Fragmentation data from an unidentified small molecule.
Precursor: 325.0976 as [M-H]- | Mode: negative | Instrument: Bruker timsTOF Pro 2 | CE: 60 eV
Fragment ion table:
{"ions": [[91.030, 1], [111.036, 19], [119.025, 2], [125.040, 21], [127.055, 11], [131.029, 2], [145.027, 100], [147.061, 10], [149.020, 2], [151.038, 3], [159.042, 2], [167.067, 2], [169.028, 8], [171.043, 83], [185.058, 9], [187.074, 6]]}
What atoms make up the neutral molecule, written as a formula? C16H14F4N2O. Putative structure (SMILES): CCC(C(=O)Nc1ccncc1F)c1cccc(C(F)(F)F)c1.
